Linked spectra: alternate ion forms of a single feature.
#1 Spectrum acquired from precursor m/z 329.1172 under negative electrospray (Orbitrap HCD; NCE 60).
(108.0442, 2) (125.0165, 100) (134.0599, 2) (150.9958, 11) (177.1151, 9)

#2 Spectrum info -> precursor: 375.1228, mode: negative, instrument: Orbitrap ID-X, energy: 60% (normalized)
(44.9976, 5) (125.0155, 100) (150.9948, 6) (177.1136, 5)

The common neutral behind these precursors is 330.1245 from 329.1172 as [M-H]-, 330.1246 from 375.1228 as [M+HCOO]-.
formula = C17H19ClN4O
smiles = O=C(Cc1ccc(Cl)cc1)Nc1cnc(N2CCCCC2)nc1
name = 2-(4-CHLOROPHENYL)-N-[2-(PIPERIDIN-1-YL)PYRIMIDIN-5-YL]ACETAMIDE
